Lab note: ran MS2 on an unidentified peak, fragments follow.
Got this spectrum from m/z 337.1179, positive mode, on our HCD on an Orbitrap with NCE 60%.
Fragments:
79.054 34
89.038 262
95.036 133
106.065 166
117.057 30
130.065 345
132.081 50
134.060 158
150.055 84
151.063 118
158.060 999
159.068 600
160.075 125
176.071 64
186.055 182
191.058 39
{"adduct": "[M+H]+", "formula": "C19H16N2O4", "smiles": "Cn1c(=O)cc(C(=O)Nc2ccc3c(c2)OCCO3)c2ccccc21", "name": "CeMMEC13"}
